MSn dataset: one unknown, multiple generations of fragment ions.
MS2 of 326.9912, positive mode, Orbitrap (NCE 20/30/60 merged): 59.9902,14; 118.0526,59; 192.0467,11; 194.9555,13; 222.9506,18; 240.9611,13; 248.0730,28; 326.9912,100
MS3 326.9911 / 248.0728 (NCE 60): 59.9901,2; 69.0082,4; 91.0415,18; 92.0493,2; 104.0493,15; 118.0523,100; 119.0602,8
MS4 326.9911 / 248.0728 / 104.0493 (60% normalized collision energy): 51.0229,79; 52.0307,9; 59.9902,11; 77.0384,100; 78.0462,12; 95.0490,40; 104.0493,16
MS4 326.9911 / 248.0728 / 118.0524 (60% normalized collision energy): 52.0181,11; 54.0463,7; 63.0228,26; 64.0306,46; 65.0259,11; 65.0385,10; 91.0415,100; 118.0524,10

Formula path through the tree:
C11H12BrN4OS+, minus Br gives C11H12N4OS+
ADDUCT	[M+H]+
FORMULA	C11H11BrN4OS
CLASS	Thioethers / Aryl thioethers
SMILES	c1(-c2cc(Br)ccc2N)n[nH]c(SCC)nc1=O
